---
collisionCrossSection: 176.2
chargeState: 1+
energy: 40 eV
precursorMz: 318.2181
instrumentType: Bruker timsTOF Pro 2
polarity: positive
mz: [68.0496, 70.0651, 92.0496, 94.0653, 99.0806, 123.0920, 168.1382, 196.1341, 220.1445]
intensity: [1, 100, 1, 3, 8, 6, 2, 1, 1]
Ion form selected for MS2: [M+H]+. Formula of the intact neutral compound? C18H27N3O2. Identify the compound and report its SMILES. CN(Cc1cccnc1)C(=O)C1CCCN1C(=O)CC(C)(C)C.
